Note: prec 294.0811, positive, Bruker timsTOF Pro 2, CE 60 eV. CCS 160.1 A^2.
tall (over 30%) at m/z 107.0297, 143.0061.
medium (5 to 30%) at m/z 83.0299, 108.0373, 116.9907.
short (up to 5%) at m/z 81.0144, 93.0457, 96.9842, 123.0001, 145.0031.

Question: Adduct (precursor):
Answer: [M+H]+
Question: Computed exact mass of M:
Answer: 293.0731
Question: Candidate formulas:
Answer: C14H13ClFN3O (+2.4 ppm), C13H18Cl2FNO (-3.8 ppm), C6H17ClFN5O3S (+4.6 ppm), C17H12ClN3 (+6.3 ppm), C10H19Cl2F2NO2 (-7.7 ppm); 42 CHNOPSFCl formulas within 10 ppm
Question: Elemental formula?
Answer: C14H13ClFN3O
Question: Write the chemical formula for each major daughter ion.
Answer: 143.0061 C7H5ClF+; 108.0373 C7H5F+; 107.0297 C7H4F+
Question: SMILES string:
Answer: c1(F)cccc(Cl)c1CN(C)C(=O)c1cnc(C)cn1
